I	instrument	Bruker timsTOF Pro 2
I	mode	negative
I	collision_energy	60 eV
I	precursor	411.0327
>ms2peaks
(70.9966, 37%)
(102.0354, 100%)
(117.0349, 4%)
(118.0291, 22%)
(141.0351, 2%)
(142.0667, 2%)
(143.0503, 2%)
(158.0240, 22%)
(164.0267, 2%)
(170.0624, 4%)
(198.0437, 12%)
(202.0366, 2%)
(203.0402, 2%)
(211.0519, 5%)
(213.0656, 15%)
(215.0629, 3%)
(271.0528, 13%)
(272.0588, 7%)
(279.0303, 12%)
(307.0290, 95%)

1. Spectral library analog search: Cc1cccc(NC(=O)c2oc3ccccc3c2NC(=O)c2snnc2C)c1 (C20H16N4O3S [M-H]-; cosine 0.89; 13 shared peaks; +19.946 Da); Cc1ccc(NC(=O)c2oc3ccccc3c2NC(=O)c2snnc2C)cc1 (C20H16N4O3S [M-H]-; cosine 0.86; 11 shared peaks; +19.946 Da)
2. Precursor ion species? [M-H]-
3. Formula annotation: C19H13ClN4O3S
4. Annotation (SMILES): Clc1cccc(NC(=O)c2oc3ccccc3c2NC(=O)c2snnc2C)c1
